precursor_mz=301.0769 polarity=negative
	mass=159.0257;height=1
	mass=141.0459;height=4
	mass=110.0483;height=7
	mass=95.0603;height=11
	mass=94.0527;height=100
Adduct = [M-H]-
Candidate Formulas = C14H14N4O2S (+1.4 ppm), C8H16F2N4O4S (-6.1 ppm), C10H20ClFN2O3S (-8.4 ppm); 52 CHNOPSFCl formulas within 10 ppm
Formula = C14H14N4O2S
Smiles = c1(C#N)ccc2c(c1)N(S(=O)(=O)c1c(C)n[nH]c1C)CC2
Instrument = Bruker timsTOF Pro 2
Collision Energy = 60 eV
Ccs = 164.5
